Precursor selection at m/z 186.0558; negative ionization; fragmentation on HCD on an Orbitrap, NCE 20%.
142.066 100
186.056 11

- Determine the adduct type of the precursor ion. [M-H]-
- Molecule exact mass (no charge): 187.0633
- MolecularFormula: C11H9NO2
- Main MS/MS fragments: 142.066 C10H8N-
- What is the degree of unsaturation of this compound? 8
- Give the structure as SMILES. O=C(O)c1ccc(-c2ccccc2)[nH]1
